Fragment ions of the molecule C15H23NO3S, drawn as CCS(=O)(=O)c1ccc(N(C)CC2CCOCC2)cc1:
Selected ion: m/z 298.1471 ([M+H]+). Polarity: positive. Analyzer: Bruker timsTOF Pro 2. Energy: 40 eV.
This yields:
|M/Z|Rel. Int.|
|:---|:---|
|69.070|85|
|79.055|186|
|81.071|376|
|99.081|999|
|106.066|188|
|107.073|598|
|119.074|99|
|120.081|286|
|122.061|52|
|154.033|477|
|156.012|36|
|167.041|67|
|172.043|85|
|184.043|149|
|200.075|197|
|212.075|284|
